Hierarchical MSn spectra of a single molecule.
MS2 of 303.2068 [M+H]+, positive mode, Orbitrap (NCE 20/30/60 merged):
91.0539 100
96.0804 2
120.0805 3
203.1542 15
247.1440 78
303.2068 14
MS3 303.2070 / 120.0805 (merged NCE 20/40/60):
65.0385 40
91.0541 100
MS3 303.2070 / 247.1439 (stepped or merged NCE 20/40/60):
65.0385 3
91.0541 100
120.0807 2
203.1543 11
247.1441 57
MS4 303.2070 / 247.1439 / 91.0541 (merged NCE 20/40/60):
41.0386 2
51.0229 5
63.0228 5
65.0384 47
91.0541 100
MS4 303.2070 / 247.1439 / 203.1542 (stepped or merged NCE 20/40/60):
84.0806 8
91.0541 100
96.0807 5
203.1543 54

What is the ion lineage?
C18H27N2O2+, minus C10H17NO2 gives C8H10N+
C18H27N2O2+, minus C4H8 gives C14H19N2O2+, minus C7H12N2O2 gives C7H7+
C18H27N2O2+, minus C4H8 gives C14H19N2O2+, minus CO2 gives C13H19N2+
{"formula": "C18H26N2O2", "name": "tert-butyl 2-benzyl-2,6-diazaspiro[3.4]octane-6-carboxylate", "smiles": "CC(C)(C)OC(=O)N1CCC2(CN(Cc3ccccc3)C2)C1"}
